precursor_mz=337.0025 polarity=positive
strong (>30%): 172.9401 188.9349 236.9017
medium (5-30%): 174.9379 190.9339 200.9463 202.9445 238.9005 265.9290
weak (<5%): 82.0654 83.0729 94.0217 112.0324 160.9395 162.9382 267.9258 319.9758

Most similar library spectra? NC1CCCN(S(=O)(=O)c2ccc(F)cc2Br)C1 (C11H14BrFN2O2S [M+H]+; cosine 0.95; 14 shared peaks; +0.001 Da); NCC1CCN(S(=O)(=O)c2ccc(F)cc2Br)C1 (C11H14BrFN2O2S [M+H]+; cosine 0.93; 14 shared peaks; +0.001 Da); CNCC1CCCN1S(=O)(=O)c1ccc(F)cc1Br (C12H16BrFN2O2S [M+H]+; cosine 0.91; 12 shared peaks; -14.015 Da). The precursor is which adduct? [M+H]+. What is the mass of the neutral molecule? 335.9943. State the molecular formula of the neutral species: C11H14BrFN2O2S. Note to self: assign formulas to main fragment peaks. 265.9290 C7H6BrFNO2S+, 236.9017 C6H3BrFO2S+, 172.9401 C6H3BrF+, 82.0654 C5H8N+. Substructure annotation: primary amine, sulfonamide, benzene ring, piperidine, aryl fluoride, aryl bromide. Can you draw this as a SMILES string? NC1CCN(S(=O)(=O)c2ccc(F)cc2Br)CC1. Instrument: Bruker timsTOF Pro 2. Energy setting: 40 eV. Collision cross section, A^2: 163.2.
